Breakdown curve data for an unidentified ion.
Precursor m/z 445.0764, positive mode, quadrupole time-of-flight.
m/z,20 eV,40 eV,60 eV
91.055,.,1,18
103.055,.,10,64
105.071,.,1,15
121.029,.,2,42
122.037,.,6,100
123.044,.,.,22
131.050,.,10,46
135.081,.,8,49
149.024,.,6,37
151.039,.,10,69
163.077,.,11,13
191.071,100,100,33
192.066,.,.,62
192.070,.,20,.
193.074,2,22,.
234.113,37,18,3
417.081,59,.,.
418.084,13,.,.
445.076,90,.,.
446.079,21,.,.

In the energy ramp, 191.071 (C11H11O3+) starts as the base peak and 122.037 (C7H6O2+) ends as it.
- Give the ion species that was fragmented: [M+H]+
- Peak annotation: 417.081 C20H22BrN2O3+, 234.113 C13H16NO3+, 192.066 C10H10NO3+, 191.071 C11H11O3+, 163.077 C10H11O2+, 151.039 C8H7O3+, 149.024 C8H5O3+, 135.081 C9H11O+
- Molecular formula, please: C21H21BrN2O4
- Output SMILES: c1(C2C(=O)NCCN2C(=O)c2ccc(OCC=C)c(OC)c2)ccc(Br)cc1
